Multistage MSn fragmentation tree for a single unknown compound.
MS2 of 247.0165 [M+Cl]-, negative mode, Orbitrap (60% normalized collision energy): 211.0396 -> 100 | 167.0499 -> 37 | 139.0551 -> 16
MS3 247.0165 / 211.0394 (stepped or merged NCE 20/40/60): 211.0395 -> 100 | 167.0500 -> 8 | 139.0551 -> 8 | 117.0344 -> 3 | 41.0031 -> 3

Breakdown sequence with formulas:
C13H8ClO3-, minus ClH gives C13H7O3-
FORMULA	C13H8O3
SMILES	O=c1oc2cc(O)ccc2c2ccccc12
NAME	urolithin B
MAIN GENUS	Punica
